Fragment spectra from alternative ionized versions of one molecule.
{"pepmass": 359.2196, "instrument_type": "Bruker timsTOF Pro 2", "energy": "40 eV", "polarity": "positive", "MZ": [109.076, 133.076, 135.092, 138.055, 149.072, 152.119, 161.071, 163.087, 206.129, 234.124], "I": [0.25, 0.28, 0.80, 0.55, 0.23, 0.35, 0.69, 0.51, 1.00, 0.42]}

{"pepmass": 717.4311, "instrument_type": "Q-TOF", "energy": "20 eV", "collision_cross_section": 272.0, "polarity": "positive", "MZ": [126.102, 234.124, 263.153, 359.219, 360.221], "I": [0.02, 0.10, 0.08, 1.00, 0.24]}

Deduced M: 358.2123 from 359.2196 as [M+H]+; 358.2119 from 717.4311 as [2M+H]+.
1. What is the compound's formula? C18H26N6O2
2. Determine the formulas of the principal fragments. from the [2M+H]+ precursor, 359.219 C18H27N6O2+, 234.124 C12H16N3O2+
3. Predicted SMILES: C1C(=O)N(CC)C(c2cnn(C)c2C)C1C(=O)N(C)CCn1cccn1
